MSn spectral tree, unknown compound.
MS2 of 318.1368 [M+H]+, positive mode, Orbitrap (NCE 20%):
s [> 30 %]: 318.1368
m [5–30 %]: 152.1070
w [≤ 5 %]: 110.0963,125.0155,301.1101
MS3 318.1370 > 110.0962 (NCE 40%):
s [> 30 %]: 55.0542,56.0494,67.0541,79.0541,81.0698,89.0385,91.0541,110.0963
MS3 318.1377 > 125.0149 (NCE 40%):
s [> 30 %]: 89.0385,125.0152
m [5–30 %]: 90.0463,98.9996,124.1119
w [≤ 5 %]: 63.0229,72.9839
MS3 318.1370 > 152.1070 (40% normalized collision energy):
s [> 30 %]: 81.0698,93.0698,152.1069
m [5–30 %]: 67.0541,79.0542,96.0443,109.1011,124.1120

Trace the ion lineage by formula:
C17H21ClN3O+ -(C10H9ClN2O)-> C7H12N+
C17H21ClN3O+ -(C10H15N3O)-> C7H6Cl+
{"formula": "C17H20ClN3O", "smiles": "C12CCC(CC(Cc3nc(Cc4ccc(Cl)cc4)no3)C1)N2"}
